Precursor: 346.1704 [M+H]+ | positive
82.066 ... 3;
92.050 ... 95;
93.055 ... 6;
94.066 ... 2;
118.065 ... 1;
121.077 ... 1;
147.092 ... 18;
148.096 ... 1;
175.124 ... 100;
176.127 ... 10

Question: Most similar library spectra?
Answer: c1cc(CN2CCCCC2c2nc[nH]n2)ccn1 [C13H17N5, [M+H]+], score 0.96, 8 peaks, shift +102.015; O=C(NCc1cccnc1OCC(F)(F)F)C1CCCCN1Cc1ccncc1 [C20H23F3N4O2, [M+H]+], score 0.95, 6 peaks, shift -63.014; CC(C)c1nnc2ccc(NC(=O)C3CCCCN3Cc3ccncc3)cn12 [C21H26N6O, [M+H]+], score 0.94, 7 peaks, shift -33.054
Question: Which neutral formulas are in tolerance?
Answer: C18H29Cl2NO (+1.5 ppm), C17H23N5OS (+2.3 ppm), C15H25FN3O3P (+4.0 ppm); 45 CHNOPSFCl formulas within 10 ppm
Question: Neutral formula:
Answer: C17H23N5OS
Question: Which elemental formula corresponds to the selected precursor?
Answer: C17H24N5OS+
Question: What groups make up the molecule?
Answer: amide, tertiary amine, pyridine, piperidine
Question: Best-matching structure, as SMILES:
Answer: CC(C)c1nnc(NC(=O)C2CCCCN2Cc2ccncc2)s1
Question: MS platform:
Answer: Bruker timsTOF Pro 2
Question: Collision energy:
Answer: 60 eV
Question: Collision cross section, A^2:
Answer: 187.6
